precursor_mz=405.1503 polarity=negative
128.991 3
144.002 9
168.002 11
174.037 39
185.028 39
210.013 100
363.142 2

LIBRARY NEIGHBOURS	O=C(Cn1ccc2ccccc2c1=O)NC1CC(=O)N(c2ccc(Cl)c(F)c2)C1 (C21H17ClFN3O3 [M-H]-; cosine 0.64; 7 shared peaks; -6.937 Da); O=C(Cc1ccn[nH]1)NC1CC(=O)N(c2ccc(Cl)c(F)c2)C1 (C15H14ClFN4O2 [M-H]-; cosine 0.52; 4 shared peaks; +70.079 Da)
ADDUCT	[M-H]-
CANDIDATE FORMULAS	C20H24ClFN4O2 (+1.0 ppm), C15H29F2O8P (+1.9 ppm), C12H22N8O8 (+3.7 ppm); 154 CHNOPSFCl formulas within 10 ppm
FORMULA	C20H24ClFN4O2
FRAGMENTS	210.013 C10H6ClFNO-; 185.028 C8H7ClFN2-; 174.037 C10H5FNO-
SMILES	c1(C)nn(C(C)C)c(C)c1CC(=O)NC1CC(=O)N(c2ccc(Cl)c(F)c2)C1
NAME	N-[1-(4-chloro-3-fluorophenyl)-5-oxopyrrolidin-3-yl]-2-[3,5-dimethyl-1-(propan-2-yl)-1H-pyrazol-4-yl]acetamide
INSTRUMENT	Bruker timsTOF Pro 2
COLLISION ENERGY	40 eV
CCS	201.5
